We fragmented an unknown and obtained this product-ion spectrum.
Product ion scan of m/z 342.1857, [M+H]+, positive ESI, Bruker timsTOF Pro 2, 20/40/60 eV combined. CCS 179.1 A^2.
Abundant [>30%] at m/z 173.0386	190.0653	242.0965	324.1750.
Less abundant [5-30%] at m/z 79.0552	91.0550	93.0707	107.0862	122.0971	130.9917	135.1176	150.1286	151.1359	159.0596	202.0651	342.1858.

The [M+H]+ assignment implies a neutral mass of 342.1857 - 1.0073 = 341.1784 Da.
38 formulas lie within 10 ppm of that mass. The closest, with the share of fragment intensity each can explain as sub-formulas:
C16H27N3O3S +3.3 ppm, 100%
C10H28N7O2PS +6.3 ppm, 98%
C9H24FN9O2S +7.8 ppm, 98%
Most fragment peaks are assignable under C16H27N3O3S, so it is kept (+3.3 ppm, RDBE 5).
Explaining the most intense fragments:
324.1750 C16H26N3O2S+, loss of water (H2O)
242.0965 C10H16N3O2S+, loss of C6H12O
150.1286 C10H16N+, loss of C6H12N2O3S
135.1176 C10H15+, loss of C6H13N3O3S
130.9917 C3H3N2O2S+, loss of C13H25NO
122.0971 C8H12N+, loss of C8H16N2O3S
93.0707 C7H9+, loss of C9H19N3O3S
Substructure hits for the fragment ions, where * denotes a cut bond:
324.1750 *C1CCCCC1C1CCCN1S(=O)(=O)c1cn(C(C)C)cn1
242.0965 *C1CCCN1S(=O)(=O)c1cn(C(C)C)cn1
150.1286 *C1CCCCC1C1CCCN1*
130.9917 *n1cnc(S(*)(=O)=O)c1
The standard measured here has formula C16H27N3O3S and structure C1(C2CCCN2S(=O)(=O)c2cn(C(C)C)cn2)CCCCC1O.
